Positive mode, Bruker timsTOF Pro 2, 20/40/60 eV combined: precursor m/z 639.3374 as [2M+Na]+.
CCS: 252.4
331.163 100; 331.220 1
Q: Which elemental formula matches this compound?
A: C16H24N2O4
Q: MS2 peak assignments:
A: 331.163 C16H24N2NaO4+
